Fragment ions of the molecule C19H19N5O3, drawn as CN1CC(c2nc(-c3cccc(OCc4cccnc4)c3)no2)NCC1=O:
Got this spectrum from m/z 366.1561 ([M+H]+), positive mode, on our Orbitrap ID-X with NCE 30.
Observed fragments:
113.071 ... 100, 254.093 ... 79, 211.087 ... 68, 85.076 ... 53, 93.057 ... 41, 366.156 ... 14, 92.049 ... 8, 295.120 ... 3, 226.098 ... 2
